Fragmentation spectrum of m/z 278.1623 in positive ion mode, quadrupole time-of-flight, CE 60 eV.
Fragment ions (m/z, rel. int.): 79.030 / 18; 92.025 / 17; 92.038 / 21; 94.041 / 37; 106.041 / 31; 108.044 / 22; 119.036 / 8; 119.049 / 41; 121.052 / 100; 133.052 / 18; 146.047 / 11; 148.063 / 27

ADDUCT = [M+H]+
FORMULA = C13H19N5O2
GROUPS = methoxy, aniline nitrogen, pyrimidine
SMILES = CCC(C)Cc1nc(-c2cnc(COC)nc2N)no1
